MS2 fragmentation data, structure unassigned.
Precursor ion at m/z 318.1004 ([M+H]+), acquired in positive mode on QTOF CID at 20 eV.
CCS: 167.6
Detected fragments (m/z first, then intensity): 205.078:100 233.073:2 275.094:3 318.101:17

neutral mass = 317.0924
precursor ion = C14H13FN5O3+
fragments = 205.078 C11H10FN2O+
formula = C14H12FN5O3
rdbe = 11
groups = amide, benzene ring, pyrrolidine, aryl fluoride
smiles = NC(=O)c1noc(C2CCCN2c2nc3cc(F)ccc3o2)n1
